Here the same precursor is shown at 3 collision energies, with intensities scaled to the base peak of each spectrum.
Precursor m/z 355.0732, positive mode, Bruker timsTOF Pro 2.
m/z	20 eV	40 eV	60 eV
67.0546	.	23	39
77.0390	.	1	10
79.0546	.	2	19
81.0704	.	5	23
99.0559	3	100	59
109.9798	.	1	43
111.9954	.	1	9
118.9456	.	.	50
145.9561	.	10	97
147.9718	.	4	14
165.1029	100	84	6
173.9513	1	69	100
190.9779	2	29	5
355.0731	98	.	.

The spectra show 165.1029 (C9H13N2O+) as the strongest signal at low energy, with 173.9513 (C6H2Cl2NO+) taking its place at high energy.
adduct: [M+H]+
formula: C15H16Cl2N4O2
smiles: Cc1nnc(CC2CCC(NC(=O)c3c(Cl)cncc3Cl)C2)o1
name: 3,5-dichloro-N-[(1S,3R)-3-[(5-methyl-1,3,4-oxadiazol-2-yl)methyl]cyclopentyl]pyridine-4-carboxamide
